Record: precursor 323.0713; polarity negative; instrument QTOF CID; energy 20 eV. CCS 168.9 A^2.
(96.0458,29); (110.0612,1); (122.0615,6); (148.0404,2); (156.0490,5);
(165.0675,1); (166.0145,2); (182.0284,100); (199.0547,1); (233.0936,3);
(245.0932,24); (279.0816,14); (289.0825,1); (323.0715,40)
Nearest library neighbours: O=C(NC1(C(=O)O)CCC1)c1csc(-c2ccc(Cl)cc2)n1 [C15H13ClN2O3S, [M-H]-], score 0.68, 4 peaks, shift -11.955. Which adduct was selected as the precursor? [M-H]-. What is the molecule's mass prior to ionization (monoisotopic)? 324.0780. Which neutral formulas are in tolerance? C14H16N2O5S (+1.8 ppm), C12H13FN6O2S (-5.9 ppm), C13H19Cl2FN2O2 (-6.7 ppm), C11H18Cl2N4O3 (+9.2 ppm), C10H18ClN4O4P (+9.7 ppm); 86 CHNOPSFCl formulas within 10 ppm. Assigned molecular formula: C14H16N2O5S. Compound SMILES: CC12CCC(=O)N1C(C(=O)NCc1ccc(C(=O)O)o1)CS2.
